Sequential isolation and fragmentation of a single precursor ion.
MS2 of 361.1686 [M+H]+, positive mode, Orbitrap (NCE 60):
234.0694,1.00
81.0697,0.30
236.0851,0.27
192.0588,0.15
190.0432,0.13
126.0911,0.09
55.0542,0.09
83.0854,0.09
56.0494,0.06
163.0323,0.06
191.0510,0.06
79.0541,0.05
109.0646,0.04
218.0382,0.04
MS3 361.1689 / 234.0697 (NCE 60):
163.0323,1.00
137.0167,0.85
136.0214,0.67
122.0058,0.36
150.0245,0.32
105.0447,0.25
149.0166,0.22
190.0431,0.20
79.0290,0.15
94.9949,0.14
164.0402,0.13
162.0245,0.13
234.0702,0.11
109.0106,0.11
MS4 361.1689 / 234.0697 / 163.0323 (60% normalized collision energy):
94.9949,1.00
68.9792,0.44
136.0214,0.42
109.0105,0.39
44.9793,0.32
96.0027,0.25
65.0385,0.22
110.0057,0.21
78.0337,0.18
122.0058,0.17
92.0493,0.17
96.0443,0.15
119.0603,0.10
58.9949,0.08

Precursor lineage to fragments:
C18H25N4O2S+, minus C7H13NO gives C11H12N3OS+, minus C3H5NO gives C8H7N2S+
1. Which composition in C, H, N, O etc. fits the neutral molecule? C18H24N4O2S
2. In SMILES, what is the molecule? NC1CCCC(C(=O)Nc2ccc3nc(N4CCOCC4)sc3c2)C1
